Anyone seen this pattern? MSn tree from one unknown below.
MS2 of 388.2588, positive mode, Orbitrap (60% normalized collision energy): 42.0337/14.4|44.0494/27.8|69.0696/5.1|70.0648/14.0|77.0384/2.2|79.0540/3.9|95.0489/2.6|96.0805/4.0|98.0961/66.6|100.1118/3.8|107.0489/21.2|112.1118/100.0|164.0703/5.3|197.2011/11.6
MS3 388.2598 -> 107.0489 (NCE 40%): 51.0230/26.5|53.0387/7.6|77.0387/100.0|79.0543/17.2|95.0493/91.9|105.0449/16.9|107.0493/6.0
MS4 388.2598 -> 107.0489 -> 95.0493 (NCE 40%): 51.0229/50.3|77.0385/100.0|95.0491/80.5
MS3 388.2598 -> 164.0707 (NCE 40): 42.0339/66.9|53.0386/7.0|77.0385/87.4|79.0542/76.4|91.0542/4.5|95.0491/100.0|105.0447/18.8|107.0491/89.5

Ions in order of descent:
C22H34N3O3+ -(C15H27N3O2)-> C7H7O+ -(C)-> C6H7O+
C22H34N3O3+ -(C13H24N2O)-> C9H10NO2+
{"adduct": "[M+H]+", "formula": "C22H33N3O3", "smiles": "CC1CCN(CC2CCCN(C(=O)CNC(=O)COc3ccccc3)C2)CC1"}
